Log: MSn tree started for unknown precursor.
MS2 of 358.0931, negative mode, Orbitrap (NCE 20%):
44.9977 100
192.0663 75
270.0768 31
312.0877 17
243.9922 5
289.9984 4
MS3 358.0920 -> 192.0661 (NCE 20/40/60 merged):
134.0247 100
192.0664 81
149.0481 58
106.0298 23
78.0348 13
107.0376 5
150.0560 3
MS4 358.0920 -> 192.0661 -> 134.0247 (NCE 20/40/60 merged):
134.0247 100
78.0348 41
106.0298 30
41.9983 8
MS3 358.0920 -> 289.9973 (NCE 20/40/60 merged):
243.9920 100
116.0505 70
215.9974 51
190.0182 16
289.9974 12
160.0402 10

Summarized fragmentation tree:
C18H16NO7- -(C8H6O4)-> C10H10NO3- -(C3H6O)-> C7H4NO2-
{"adduct": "[M+HCOO]-", "formula": "C17H15NO5", "smiles": "CC(=O)Nc1ccc(OC2(C)OC(=O)c3ccccc3O2)cc1", "name": "Parcetasal"}
